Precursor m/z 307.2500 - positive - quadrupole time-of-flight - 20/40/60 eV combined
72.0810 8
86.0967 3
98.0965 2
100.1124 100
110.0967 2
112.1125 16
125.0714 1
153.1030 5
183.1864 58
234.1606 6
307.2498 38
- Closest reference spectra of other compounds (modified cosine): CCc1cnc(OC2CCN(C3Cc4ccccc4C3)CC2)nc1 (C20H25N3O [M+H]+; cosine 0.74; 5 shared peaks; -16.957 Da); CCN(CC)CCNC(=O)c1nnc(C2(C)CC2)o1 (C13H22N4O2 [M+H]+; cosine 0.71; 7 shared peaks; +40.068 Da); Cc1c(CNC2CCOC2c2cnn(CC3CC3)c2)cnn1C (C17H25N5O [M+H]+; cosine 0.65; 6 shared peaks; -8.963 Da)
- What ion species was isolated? [M+H]+
- Which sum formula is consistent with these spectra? C17H30N4O
- Rings/DBs: 5
- Does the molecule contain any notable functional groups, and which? tertiary amine, piperidine
- Predicted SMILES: CCN(CC)CCN1CCCCC1c1nnc(C2CCC2)o1
